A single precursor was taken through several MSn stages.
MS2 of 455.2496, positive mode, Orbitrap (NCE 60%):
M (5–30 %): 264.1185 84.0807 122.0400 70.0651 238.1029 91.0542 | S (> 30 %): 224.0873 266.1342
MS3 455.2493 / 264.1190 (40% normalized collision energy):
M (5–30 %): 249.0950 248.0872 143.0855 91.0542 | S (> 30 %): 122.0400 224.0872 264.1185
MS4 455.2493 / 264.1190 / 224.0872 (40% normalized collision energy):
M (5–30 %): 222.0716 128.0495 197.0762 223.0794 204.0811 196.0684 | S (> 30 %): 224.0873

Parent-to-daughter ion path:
C30H32FN2O+, minus C12H17NO gives C18H15FN+, minus C3H4 gives C15H11FN+
- What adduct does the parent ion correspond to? [M+H]+
- Based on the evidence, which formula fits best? C30H31FN2O
- Any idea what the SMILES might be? Fc1ccc(-n2cc(CCCCN3CCC4(CC3)OCc3ccccc34)c3ccccc32)cc1
- So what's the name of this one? Siramesine
